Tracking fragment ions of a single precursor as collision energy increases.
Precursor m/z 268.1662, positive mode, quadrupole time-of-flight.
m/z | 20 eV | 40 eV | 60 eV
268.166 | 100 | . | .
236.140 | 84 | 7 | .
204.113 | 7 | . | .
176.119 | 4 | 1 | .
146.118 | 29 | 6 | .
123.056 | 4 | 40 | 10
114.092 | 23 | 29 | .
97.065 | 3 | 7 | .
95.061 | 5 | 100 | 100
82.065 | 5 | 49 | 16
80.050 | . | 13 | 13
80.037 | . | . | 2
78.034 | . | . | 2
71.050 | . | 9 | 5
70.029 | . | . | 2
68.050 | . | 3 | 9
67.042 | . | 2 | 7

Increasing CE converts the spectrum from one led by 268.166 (C13H22N3O3+) to one led by 95.061 (C5H7N2+).
adduct: [M+H]+
fragments: 236.140 C12H18N3O2+, 146.118 C7H16NO2+, 123.056 C6H7N2O+, 114.092 C6H12NO+, 95.061 C5H7N2+, 82.065 C5H8N+, 80.050 C5H6N+
formula: C13H21N3O3
smiles: COCC1CC(OC)CN1C(=O)Cc1ccnn1C
